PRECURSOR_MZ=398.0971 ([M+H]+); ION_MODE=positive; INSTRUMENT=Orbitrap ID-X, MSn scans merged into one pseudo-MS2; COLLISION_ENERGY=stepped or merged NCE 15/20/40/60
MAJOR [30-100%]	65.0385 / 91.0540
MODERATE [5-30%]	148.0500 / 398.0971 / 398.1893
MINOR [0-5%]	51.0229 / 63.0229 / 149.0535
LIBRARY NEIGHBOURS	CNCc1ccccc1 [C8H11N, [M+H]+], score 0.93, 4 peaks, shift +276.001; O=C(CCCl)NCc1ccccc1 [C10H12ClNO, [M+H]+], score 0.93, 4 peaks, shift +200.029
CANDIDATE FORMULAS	C20H16FN3O3S (+0.5 ppm), C15H17ClFN7OS (+2.6 ppm), C10H22F2N3O7PS (+3.5 ppm), C17H23ClF3NS2 (-3.6 ppm); 94 CHNOPSFCl formulas within 5 ppm
FORMULA	C20H16FN3O3S
DIAGNOSTIC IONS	91.0540 = benzyl/tropylium
GROUPS	sulfonamide; urea; benzene ring; pyridine; aryl fluoride
SMILES	Cc1ccc(N2C(=O)N(Cc3ccccc3)S(=O)(=O)c3cccnc32)cc1F
NAME	2-BENZYL-4-(3-FLUORO-4-METHYLPHENYL)-2H-PYRIDO[2,3-E][1,2,4]THIADIAZIN-3(4H)-ONE 1,1-DIOXIDE
